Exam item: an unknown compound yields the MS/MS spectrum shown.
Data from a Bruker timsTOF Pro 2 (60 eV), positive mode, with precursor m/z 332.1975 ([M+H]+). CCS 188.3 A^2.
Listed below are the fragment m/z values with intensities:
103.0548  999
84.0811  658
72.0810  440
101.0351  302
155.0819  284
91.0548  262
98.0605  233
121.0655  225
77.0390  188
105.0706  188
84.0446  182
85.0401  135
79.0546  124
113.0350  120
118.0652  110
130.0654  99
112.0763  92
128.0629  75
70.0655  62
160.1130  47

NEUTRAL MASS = 331.1896
FORMULA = C18H25N3O3
SMILES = CC1CN(C(=O)NCC(=O)N2CCCC2)CC(c2ccccc2)O1
